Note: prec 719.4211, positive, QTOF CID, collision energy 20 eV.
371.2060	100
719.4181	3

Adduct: [2M+Na]+
Formula: C18H28N4O3
Fragments: 371.2060 C18H28N4NaO3+
Rdbe: 7
